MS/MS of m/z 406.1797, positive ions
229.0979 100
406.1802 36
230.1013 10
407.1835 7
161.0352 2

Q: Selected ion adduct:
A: [M+H]+
Q: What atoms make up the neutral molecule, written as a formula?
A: C20H27N3O4S
Q: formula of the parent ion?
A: C20H28N3O4S+
Q: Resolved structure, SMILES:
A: CS(=O)(=O)C1CCCN(C(=O)c2ccc3c(c2)[nH]c(=O)n3C2CCCC2)CC1
Q: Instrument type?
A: Bruker timsTOF Pro 2
Q: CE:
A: 20 eV
Q: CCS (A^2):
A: 200.7
